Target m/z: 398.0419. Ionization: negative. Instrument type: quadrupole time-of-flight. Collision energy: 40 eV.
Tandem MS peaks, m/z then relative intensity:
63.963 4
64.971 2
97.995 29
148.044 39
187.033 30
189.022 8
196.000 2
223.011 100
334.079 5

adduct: [M-H]-
precursor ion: C16H17ClN3O3S2-
formula: C16H18ClN3O3S2
groups: urea, benzene ring, thiazole, aryl chloride
smiles: CC1CN(C(=O)Nc2ncc(Cc3ccccc3Cl)s2)CCS1(=O)=O
